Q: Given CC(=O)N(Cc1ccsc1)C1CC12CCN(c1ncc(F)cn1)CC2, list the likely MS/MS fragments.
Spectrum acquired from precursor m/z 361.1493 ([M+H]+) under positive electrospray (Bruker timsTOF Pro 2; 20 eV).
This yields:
> 30 %: 97.0113 126.0405 206.1090 [C11H13FN3+] 361.1496 [C18H22FN4OS+]
5–30 %: 168.0486 [C8H10NOS+] 204.0941 [C11H11FN3+] 236.1110 [C13H18NOS+] 263.1311 [C13H16FN4O+]
